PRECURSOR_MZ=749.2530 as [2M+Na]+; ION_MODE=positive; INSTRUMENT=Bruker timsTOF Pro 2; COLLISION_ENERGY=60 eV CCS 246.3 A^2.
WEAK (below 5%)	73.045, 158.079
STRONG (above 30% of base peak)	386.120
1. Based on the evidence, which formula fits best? C17H16F3N5O
2. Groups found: amide, benzene ring, pyrazole, trifluoromethyl
3. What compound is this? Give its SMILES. c1cccc(-n2cc(CN(C)C(=O)Cn3ccc(C(F)(F)F)n3)cn2)c1
